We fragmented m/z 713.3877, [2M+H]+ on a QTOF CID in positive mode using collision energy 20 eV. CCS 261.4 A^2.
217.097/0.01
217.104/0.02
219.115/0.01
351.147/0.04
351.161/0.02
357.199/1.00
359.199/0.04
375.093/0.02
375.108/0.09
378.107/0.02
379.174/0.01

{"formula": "C24H24N2O", "fragments": "357.199 C24H25N2O+", "smiles": "O=C(NC(c1ccccc1)c1cccc2ccccc12)C1CC12CCNC2", "name": "N-[(naphthalen-1-yl)(phenyl)methyl]-5-azaspiro[2.4]heptane-1-carboxamide"}
